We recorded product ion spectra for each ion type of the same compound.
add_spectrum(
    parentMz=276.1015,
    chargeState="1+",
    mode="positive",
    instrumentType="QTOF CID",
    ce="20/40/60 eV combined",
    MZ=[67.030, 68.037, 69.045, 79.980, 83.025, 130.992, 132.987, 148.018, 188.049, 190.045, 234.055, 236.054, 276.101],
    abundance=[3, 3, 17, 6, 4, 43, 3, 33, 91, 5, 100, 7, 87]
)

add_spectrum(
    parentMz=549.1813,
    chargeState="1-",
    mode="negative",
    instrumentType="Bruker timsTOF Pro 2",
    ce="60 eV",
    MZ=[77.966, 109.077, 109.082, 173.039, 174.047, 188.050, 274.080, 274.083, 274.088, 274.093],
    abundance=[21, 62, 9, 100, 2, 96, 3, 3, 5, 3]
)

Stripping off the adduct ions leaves 275.0942 from 276.1015 as [M+H]+; 275.0943 from 549.1813 as [2M-H]-.
Formula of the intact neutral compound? C10H17N3O4S
Q: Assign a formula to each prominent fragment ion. from the [2M-H]- precursor, 188.050 C6H10N3O2S-, 173.039 C6H9N2O2S-, 109.077 C6H9N2-, 77.966 NO2S-
Inferred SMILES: CC(C)n1cc(S(=O)(=O)NC(C)(C)C(=O)O)cn1
